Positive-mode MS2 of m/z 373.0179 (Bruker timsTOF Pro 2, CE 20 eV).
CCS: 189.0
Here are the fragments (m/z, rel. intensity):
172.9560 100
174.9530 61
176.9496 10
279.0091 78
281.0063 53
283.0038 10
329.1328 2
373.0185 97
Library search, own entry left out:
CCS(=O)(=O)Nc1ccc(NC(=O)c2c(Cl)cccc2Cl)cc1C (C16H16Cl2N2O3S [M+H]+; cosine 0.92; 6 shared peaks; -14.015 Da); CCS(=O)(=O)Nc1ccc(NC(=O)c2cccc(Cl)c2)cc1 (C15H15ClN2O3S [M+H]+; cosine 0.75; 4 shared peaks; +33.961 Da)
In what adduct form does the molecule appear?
[M+H]+
What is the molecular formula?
C15H14Cl2N2O3S
Which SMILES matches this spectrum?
CCS(=O)(=O)Nc1ccc(NC(=O)c2ccc(Cl)cc2Cl)cc1
